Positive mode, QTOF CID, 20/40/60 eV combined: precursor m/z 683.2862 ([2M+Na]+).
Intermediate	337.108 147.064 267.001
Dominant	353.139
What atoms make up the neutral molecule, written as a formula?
C20H18N4O
Inferred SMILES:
N#CCn1c(CN2CCCc3ccccc32)nc2ccccc2c1=O
